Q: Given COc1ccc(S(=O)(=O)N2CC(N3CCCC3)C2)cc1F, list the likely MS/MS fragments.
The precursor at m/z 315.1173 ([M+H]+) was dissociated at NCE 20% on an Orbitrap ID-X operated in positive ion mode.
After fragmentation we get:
>30%: 315.1172
5-30%: 84.0805 98.0961 110.0961 189.0015
